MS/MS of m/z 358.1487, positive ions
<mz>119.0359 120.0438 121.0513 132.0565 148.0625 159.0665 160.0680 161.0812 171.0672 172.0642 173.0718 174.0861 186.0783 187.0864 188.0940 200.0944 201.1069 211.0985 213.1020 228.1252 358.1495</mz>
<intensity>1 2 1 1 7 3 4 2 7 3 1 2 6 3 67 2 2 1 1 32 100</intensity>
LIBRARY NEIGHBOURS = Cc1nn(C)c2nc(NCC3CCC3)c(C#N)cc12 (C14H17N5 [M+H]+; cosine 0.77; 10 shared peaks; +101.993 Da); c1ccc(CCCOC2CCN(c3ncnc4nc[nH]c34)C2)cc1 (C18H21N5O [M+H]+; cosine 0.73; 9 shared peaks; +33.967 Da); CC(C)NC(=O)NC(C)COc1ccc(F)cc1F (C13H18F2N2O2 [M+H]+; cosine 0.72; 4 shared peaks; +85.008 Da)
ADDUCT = [M+H]+
FORMULA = C18H17F2N5O
RDBE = 12
SMILES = Fc1cc(F)cc(OC2CCN(c3ncnc4c3ncn4C3CC3)C2)c1
INSTRUMENT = Bruker timsTOF Pro 2
COLLISION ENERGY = stepped 20/40/60 eV
CCS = 185.8
